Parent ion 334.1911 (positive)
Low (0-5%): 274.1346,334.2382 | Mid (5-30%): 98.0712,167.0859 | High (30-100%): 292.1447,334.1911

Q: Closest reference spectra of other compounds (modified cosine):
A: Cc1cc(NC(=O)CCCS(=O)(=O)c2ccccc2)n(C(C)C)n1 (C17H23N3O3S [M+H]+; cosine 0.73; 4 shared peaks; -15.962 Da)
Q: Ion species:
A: [M+H]+
Q: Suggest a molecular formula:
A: C21H23N3O
Q: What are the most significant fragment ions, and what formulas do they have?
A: 292.1447 C18H18N3O+, 167.0859 C13H11+, 98.0712 C4H8N3+
Q: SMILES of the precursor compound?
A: Cc1cc(NC(=O)C(c2ccccc2)c2ccccc2)n(C(C)C)n1
Q: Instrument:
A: Orbitrap ID-X
Q: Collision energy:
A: NCE 20%
